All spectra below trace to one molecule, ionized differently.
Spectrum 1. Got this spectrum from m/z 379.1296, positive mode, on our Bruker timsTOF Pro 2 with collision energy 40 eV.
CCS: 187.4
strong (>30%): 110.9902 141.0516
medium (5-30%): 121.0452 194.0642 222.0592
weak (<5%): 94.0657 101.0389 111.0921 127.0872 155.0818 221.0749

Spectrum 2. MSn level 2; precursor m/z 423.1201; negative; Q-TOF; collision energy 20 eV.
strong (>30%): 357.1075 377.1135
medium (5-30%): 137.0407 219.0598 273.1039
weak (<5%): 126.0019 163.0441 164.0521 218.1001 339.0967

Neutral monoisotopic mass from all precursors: 378.1223 from 379.1296 as [M+H]+; 378.1219 from 423.1201 as [M+HCOO]-.
Question: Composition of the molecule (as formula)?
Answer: C19H20F2N2O2S
Question: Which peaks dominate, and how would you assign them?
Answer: from the [M+H]+ precursor, 222.0592 C11H12NO2S+; 141.0516 C8H7F2+; 121.0452 C8H6F+; 110.9902 C5H3OS+; 101.0389 C8H5+
Question: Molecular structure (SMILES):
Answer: CC(NC(=O)C1CCCN(C(=O)c2cccs2)C1)c1ccc(F)cc1F
Question: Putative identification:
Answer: N-[1-(2,4-difluorophenyl)ethyl]-1-(thiophene-2-carbonyl)piperidine-3-carboxamide
